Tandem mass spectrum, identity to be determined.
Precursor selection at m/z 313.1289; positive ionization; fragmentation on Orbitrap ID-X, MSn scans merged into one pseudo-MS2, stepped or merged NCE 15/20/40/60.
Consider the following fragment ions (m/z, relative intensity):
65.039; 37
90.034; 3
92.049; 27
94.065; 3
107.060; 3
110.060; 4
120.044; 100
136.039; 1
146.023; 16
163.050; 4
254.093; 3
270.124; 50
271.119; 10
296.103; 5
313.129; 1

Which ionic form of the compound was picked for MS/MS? [M+H]+
Neutral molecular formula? C16H16N4O3
Which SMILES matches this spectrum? CC(=O)Nc1ccc(NC(=O)c2ccc(NC(N)=O)cc2)cc1
